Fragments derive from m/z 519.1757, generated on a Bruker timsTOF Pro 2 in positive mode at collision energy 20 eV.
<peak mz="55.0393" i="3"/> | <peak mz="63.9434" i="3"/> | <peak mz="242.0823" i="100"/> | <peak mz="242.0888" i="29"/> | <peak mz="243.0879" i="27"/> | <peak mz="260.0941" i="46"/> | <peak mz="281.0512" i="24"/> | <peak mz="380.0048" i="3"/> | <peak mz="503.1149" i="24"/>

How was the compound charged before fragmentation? [2M+H]+
Monoisotopic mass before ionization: 259.0845
Anyone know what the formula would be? C14H13NO4
Detected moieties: carboxylic acid; amide; benzene ring; furan
Proper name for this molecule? 4-{2-[(furan-2-yl)formamido]ethyl}benzoic acid
Inferred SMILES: O=C(O)c1ccc(CCNC(=O)c2ccco2)cc1
